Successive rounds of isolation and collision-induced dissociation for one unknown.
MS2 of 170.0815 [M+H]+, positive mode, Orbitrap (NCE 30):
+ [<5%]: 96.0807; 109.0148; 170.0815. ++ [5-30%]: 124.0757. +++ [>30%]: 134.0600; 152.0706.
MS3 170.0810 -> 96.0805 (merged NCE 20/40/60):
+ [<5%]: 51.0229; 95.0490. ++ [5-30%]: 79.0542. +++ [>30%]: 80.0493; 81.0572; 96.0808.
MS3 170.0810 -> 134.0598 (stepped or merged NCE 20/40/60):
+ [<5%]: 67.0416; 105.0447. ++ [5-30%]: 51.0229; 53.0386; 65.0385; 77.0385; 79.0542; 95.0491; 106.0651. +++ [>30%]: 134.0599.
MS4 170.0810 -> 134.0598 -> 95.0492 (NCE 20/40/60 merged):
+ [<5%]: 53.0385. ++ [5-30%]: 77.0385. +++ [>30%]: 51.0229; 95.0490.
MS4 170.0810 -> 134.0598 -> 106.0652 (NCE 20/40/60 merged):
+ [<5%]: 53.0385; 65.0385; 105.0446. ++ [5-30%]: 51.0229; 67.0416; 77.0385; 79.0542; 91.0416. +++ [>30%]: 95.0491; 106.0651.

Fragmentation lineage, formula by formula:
C8H12NO3+ -(C2H2O3)-> C6H10N+
C8H12NO3+ -(H4O2)-> C8H8NO+ -(C2HN)-> C6H7O+
C8H12NO3+ -(H4O2)-> C8H8NO+ -(CO)-> C7H8N+
Molecular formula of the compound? C8H11NO3. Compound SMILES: OCc1c(CO)cnc(C)c1O. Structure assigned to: pyridoxine. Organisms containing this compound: Homo sapiens, Escherichia coli.
